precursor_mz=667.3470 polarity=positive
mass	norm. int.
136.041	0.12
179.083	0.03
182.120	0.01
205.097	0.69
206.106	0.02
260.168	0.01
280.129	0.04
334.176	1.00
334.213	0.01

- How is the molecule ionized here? [2M+H]+
- Which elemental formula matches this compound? C17H23N3O4
- Which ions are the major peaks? 334.176 C17H24N3O4+; 280.129 C13H18N3O4+; 205.097 C11H13N2O2+; 136.041 C7H6NO2+
- Rings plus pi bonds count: 8
- Annotation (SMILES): Cc1ccc(C(=O)NC2CC(N(CC(=O)O)CC3CC3)C2)c(=O)[nH]1
- Known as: 2-[(cyclopropylmethyl)[3-(6-methyl-2-oxo-1,2-dihydropyridine-3-amido)cyclobutyl]amino]acetic acid
- Instrument: Bruker timsTOF Pro 2
- Collision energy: 40 eV
- Collision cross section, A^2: 274.5
